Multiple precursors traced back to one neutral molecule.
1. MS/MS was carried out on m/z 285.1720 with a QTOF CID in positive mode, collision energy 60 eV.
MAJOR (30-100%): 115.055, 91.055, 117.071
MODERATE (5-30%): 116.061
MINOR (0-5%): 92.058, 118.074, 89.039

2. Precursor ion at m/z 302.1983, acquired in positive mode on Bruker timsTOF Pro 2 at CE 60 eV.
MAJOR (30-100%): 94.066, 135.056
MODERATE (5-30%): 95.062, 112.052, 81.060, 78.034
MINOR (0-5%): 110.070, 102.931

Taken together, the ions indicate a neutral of 284.1647 from 285.1720 as [M+H]+; 284.1645 from 302.1983 as [M+NH4]+.
formula: C16H20N4O
fragments: from the [M+H]+ precursor, 117.071 C9H9+; 115.055 C9H7+; 91.055 C7H7+
smiles: OC1(Cn2ccnn2)CCN(CC=Cc2ccccc2)C1
name: 1-(3-phenylprop-2-en-1-yl)-3-[(1H-1,2,3-triazol-1-yl)methyl]pyrrolidin-3-ol
